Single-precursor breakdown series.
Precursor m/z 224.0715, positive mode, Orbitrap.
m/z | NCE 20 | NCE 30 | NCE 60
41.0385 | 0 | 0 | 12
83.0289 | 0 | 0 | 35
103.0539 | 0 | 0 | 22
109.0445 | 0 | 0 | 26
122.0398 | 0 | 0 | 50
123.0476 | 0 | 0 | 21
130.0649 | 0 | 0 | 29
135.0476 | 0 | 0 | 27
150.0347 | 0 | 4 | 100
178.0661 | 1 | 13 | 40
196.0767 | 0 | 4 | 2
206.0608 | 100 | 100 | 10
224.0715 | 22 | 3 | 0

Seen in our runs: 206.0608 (C11H9FNO2+) tops the low-energy scan, 150.0347 (C8H5FNO+) tops the high-energy scan.
{"adduct": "[M+H]+", "fragments": "206.0608 C11H9FNO2+, 178.0661 C10H9FNO+, 150.0347 C8H5FNO+, 135.0476 C8H6FN+, 130.0649 C9H8N+, 123.0476 C7H6FN+, 122.0398 C7H5FN+, 109.0445 C7H6F+", "formula": "C11H10FNO3", "smiles": "O=C(O)c1cc(N2CCCC2=O)ccc1F"}
